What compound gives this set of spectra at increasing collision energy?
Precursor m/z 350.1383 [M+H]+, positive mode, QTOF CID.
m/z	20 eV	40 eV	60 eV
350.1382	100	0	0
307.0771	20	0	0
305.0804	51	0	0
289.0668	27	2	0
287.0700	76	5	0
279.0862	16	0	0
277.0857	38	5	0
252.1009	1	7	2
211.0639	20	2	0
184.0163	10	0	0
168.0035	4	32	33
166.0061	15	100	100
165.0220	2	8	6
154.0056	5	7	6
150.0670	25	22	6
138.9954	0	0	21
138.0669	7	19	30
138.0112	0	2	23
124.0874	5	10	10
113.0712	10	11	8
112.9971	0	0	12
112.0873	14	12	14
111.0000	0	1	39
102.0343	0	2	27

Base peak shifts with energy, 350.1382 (C16H21ClN5O2+) first, then 166.0061 (C8H5ClNO+) at the top of the ramp.
Q: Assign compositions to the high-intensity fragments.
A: 305.0804 C14H14ClN4O2+, 287.0700 C14H12ClN4O+, 277.0857 C13H14ClN4O+, 211.0639 C10H12ClN2O+, 166.0061 C8H5ClNO+, 150.0670 C7H8N3O+, 138.9954 C7H4ClO+, 138.0669 C6H8N3O+
Q: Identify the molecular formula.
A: C16H20ClN5O2
Q: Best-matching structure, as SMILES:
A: CCNC(=O)c1ccc(Cl)cc1NCC(=O)Nc1cc(C)nn1C
